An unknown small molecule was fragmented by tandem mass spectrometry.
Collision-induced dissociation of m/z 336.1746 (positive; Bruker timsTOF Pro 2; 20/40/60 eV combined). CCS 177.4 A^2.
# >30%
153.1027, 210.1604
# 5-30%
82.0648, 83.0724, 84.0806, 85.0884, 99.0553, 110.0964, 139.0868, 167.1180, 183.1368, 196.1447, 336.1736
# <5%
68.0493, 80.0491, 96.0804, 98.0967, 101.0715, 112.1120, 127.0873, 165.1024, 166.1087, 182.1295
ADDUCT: [M+H]+
NEUTRAL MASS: 335.1667
PRECURSOR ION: C17H26N3O2S+
FRAGMENTS: 210.1604 C11H20N3O+, 153.1027 C8H13N2O+, 139.0868 C7H11N2O+
FORMULA: C17H25N3O2S
RDBE: 7
GROUPS: tertiary amine, urea, benzene ring, piperidine
SMILES: C1CN(CCS(=O)c2ccccc2)CCC1N1CCN(C)C1=O
